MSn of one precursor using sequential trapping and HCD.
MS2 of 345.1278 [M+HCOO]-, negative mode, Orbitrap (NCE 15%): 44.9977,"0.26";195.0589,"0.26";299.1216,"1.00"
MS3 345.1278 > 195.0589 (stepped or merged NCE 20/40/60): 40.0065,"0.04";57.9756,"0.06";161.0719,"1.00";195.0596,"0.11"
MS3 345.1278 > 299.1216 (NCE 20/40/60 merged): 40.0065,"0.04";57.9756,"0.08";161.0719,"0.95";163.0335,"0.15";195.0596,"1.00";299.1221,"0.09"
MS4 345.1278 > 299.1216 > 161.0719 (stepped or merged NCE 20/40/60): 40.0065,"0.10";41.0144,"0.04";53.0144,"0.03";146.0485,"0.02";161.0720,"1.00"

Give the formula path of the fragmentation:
C18H21N2O3S- -(C9H10O2)-> C9H11N2OS-
C18H21N2O3S- -(CH2O2)-> C17H19N2OS-
Q: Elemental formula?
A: C17H20N2OS
Q: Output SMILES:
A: COc1ccccc1CNC(=S)NCCc1ccccc1
